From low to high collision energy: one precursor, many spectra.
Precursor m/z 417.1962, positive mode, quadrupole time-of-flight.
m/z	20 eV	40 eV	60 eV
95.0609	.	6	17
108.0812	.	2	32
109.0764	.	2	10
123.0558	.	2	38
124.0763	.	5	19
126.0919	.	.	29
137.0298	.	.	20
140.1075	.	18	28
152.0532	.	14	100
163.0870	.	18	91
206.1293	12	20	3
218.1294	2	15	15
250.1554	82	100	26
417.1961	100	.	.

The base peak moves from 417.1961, C21H29N4O3S+, at the lowest energy to 152.0532, C8H10NS+, at the highest.
1. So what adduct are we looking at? [M+H]+
2. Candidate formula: C21H28N4O3S
3. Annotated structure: COC1(c2nc(C3CC3)no2)CCN(C(C)C(=O)Nc2cccc(SC)c2)CC1
